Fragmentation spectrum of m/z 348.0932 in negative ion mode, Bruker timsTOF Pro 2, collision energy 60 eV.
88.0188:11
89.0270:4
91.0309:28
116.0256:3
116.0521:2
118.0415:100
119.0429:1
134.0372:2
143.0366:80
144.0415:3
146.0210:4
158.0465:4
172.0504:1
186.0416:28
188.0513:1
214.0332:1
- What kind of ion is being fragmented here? [M-H]-
- What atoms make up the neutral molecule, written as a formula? C18H15N5OS
- Assign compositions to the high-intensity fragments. 143.0366 C7H3N4-, 118.0415 C6H4N3-
- Assigned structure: Cc1sc(NC(=O)c2ccc3nncn3c2)nc1Cc1ccccc1
